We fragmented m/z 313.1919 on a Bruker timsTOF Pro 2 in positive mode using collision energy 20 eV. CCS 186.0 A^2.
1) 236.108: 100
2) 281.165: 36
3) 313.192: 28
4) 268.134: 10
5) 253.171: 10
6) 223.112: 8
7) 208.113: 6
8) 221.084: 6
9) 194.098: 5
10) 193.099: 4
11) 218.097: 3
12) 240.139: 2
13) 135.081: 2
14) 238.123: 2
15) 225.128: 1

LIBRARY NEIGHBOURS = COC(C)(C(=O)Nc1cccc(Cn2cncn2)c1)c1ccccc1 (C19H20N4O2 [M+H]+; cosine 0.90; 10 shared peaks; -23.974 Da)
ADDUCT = [M+H]+
FORMULA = C19H24N2O2
NEUTRAL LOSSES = CH4O (methanol) to 281.165; C2H7N (dimethylamine or ethylamine) to 268.134
GROUPS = amide, methoxy, tertiary amine, benzene ring
SMILES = COC(C)(C(=O)Nc1cccc(CN(C)C)c1)c1ccccc1
